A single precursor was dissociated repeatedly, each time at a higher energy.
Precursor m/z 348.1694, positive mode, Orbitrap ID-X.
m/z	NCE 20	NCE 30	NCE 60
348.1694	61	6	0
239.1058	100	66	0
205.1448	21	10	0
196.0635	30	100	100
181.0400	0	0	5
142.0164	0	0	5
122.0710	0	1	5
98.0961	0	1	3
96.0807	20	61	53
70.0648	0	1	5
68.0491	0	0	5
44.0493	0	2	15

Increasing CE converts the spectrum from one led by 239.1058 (C11H16ClN4+) to one led by 196.0635 (C9H11ClN3+).
Precursor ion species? [M+H]+. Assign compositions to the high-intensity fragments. 239.1058 C11H16ClN4+, 205.1448 C11H17N4+, 196.0635 C9H11ClN3+, 96.0807 C6H10N+, 44.0493 C2H6N+. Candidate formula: C16H22ClN7. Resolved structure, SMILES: CN(c1ncc(Cl)cn1)C1CCN(Cc2nnc3n2CCC3)CC1.
